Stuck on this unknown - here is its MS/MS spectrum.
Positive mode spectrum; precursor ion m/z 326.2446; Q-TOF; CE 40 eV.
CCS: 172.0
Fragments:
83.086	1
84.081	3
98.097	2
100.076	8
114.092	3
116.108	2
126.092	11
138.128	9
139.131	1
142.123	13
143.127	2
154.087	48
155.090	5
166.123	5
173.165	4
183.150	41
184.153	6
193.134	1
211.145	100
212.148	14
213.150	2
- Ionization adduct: [M+H]+
- Which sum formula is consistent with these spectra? C17H31N3O3
- 2D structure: CN(CCN1CCOC(C)(C)C1)C(=O)CC1CCCCNC1=O
